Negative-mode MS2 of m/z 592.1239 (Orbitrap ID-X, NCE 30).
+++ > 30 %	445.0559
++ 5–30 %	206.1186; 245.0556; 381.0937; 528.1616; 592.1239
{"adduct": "[M-H]-", "neutral_mass": "593.1331", "candidate_formulas": "C20H26Cl2FN9O7 (-0.8 ppm), C21H29ClF4N3O8P (-0.9 ppm), C34H27NO5S2 (-3.2 ppm), C19H30F6NO9PS (+4.8 ppm); 395 CHNOPSFCl formulas within 5 ppm", "formula": "C34H27NO5S2", "smiles": "COc1ccc(C(=O)c2ccccc2-c2ccc3c(c2)S(=O)(=O)Cc2cc(C(=O)NCc4ccc(C)cc4)sc2-3)cc1"}
